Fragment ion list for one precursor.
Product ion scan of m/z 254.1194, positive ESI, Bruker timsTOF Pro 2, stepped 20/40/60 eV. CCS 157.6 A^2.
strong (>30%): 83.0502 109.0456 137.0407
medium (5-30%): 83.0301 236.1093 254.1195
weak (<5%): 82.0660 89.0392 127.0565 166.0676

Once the [M+H]+ adduct is accounted for, M = 254.1194 - 1.0073 = 253.1121 Da.
For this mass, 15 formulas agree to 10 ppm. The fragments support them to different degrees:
C13H16FNO3 +2.8 ppm, 100%
C7H17FN5O2P +6.9 ppm, 69%
C16H15NO2 +7.3 ppm, 62%
C6H13F2N7O2 +8.9 ppm, 100%
No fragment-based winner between C13H16FNO3 and C6H13F2N7O2; C13H16FNO3 is assigned (+2.8 ppm, RDBE 6).
Fragment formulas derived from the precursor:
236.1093 C13H15FNO2+, loss of water (H2O)
137.0407 C8H6FO+, loss of C5H11NO2
109.0456 C7H6F+, loss of C6H11NO3; fluorobenzyl
83.0502 C5H7O+, loss of C8H10FNO2
Fragment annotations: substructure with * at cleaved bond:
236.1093 *C1(CNC(=O)c2cc(C)cc(F)c2)CCOC1
137.0407 *C(=O)c1cc(C)cc(F)c1
109.0456 *c1cc(C)cc(F)c1
83.0502 *CC1(*)CCOC1
Candidate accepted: Cc1cc(F)cc(C(=O)NCC2(O)CCOC2)c1, C13H16FNO3.
